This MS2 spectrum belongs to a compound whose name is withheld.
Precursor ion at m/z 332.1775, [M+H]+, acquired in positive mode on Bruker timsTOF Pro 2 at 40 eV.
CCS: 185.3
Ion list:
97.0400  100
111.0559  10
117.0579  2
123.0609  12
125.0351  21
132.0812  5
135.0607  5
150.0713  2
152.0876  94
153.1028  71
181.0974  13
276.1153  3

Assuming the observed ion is [M+H]+, M is 332.1775 - 1.0073 = 331.1702 Da.
37 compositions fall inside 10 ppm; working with C18H22FN3O2 (+1.9 ppm; RDBE 9).
Formulas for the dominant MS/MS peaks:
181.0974 C9H13N2O2+, loss of C9H10FN
152.0876 C9H11FN+, loss of C9H12N2O2
125.0351 C5H5N2O2+, loss of C13H18FN
123.0609 C8H8F+, loss of C10H15N3O2
97.0400 C4H5N2O+, loss of C14H18FNO
Assign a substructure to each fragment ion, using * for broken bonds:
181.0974 *C(=O)Cc1cc(=O)n(CC(C)C)[nH]1
152.0876 *N1CCc2ccc(F)cc2C1
125.0351 *C(=O)Cc1cc(=O)n(*)[nH]1
Note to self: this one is CC(C)Cn1[nH]c(CC(=O)N2CCc3ccc(F)cc3C2)cc1=O, C18H22FN3O2.
